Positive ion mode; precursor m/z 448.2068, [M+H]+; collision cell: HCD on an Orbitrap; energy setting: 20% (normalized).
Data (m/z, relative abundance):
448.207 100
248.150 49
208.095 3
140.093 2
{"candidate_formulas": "C15H32ClF2N7O2S (+0.1 ppm), C21H24F3N7O (+0.2 ppm), C18H31ClFN7OS (+2.7 ppm); 78 CHNOPSFCl formulas within 5 ppm", "formula": "C21H24F3N7O", "fragments": "248.150 C12H18N5O+", "groups": "amide; nitrile; benzene ring; trifluoromethyl", "smiles": "CNc1nc(C)nc(NC2CCCC(C(=O)NCc3ccc(C#N)cc3C(F)(F)F)C2)n1"}
